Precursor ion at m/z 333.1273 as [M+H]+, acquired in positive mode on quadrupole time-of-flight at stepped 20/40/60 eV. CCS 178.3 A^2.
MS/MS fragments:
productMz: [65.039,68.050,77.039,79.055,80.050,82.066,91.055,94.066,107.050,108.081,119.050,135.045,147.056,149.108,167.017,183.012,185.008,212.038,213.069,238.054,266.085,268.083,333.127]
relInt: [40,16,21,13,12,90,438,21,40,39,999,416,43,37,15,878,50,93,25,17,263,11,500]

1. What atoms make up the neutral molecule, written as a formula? C17H20N2O3S
2. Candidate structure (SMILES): O=S(=O)(c1ccc2c(c1)CCO2)N1CCC(n2cccc2)CC1
